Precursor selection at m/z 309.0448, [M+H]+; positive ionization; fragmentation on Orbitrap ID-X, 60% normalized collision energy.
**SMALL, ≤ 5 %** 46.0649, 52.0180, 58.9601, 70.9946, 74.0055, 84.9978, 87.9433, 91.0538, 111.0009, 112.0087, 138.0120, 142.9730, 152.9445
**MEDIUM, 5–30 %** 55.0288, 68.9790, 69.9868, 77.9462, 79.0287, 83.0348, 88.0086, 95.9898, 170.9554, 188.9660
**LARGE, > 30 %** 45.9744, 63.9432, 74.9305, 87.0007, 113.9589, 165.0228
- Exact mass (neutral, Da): 308.0375
- From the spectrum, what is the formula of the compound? C8H8N10S2
- In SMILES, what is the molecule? c1cc(Sc2nnnn2C)nnc1Sc1nnnn1C
- Compound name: 3,6-bis[(1-methyl-1H-tetraazol-5-yl)sulfanyl]pyridazine
